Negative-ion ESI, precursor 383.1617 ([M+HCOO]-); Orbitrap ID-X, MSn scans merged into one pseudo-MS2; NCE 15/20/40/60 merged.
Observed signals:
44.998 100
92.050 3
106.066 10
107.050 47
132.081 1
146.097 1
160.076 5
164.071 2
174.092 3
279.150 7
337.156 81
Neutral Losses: CH2O2 (formic acid from the adduct) to 337.156
Formula: C20H22N2O3
Smiles: Cc1ccccc1OCC(=O)NCC1CC(=O)N(c2ccccc2)C1
